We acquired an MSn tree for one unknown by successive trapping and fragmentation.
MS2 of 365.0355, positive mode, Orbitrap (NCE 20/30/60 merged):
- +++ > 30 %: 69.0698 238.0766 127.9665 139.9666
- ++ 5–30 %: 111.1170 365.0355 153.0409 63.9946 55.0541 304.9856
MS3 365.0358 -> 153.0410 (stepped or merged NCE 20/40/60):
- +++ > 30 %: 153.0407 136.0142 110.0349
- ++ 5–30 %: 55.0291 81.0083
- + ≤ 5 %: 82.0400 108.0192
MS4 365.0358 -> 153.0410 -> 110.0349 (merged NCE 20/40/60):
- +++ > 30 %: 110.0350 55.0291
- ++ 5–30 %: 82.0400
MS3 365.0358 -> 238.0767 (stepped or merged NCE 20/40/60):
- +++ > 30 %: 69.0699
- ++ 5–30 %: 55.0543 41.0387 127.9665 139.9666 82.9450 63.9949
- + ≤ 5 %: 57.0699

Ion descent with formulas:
C12H21Cl4N2O2+ -(C2H3Cl2NO)-> C10H18Cl2NO+
By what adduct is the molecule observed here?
[M+H]+
What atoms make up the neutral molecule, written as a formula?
C12H20Cl4N2O2
Best-matching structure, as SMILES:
O=C(NCCCCCCCCNC(=O)C(Cl)Cl)C(Cl)Cl
